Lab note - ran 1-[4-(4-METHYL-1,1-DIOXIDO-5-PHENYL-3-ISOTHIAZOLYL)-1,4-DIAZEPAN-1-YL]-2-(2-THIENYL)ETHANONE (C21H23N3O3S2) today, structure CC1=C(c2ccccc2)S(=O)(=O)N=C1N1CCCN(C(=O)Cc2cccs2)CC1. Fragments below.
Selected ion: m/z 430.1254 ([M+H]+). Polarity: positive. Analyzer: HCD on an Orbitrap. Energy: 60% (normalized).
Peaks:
over 30%:
97.0103 125.0052
5 to 30%:
56.0493 99.0913 171.0915 199.1230 214.1340 263.0852 306.1276
up to 5%:
70.0648 144.0805 172.1120
